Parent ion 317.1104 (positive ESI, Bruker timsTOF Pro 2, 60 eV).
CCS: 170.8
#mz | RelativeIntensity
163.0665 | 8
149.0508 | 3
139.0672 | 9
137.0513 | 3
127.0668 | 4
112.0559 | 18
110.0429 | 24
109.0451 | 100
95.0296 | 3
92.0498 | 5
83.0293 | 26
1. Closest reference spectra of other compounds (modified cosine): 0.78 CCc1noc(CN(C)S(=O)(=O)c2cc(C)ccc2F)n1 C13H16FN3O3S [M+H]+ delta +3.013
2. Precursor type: [M+H]+
3. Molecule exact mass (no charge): 316.1023
4. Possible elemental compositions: C12H26ClO3PS (+0.8 ppm), C9H21N2O8P (-1.4 ppm), C17H14F2N2O2 (+2.5 ppm), C7H21ClN8S2 (+3.8 ppm), C10H25N2O3PS2 (-4.1 ppm); 60 CHNOPSFCl formulas within 10 ppm
5. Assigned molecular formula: C17H14F2N2O2
6. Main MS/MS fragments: 163.0665 C9H8FN2+; 137.0513 C7H6FN2+; 112.0559 C6H7FN+; 109.0451 C7H6F+; 92.0498 C6H6N+
7. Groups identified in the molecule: amide; lactam; benzene ring; aryl fluoride
8. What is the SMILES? O=C1CCN(C(=O)Cc2cccc(F)c2)c2ccc(F)cc2N1
